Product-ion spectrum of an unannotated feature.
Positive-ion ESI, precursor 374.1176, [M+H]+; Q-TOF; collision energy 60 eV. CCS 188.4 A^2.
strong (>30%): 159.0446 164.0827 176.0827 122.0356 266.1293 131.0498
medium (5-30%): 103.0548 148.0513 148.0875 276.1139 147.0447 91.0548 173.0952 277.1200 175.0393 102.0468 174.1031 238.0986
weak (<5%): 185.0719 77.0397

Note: [M+H]+ assumed; M = 374.1176 - 1.0073 = 373.1103 Da.
Formula: C18H19N3O4S, +1.9 ppm, RDBE 11 (one of 114 candidates at 10 ppm).
Which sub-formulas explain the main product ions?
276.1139 C17H14N3O+, loss of CH6O3S
266.1293 C16H16N3O+, loss of C2H4O3S
164.0827 C8H10N3O+, loss of C10H10O3S
159.0446 C10H7O2+, loss of C8H13N3O2S
148.0875 C8H10N3+, loss of C10H10O4S
148.0513 C7H6N3O+, loss of C11H14O3S
131.0498 C9H7O+, loss of C9H13N3O3S
122.0356 C5H4N3O+, loss of C13H16O3S
103.0548 C8H7+, loss of C10H13N3O4S
Substructures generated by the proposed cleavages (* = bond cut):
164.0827 *C(=O)Nc1cc2n(n1)CCCC2
159.0446 *Cc1c(C(*)=O)oc2ccccc12
131.0498 *Cc1c(*)oc2ccccc12
What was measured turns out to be CS(=O)(=O)Cc1c(C(=O)Nc2cc3n(n2)CCCC3)oc2ccccc12, i.e. C18H19N3O4S.
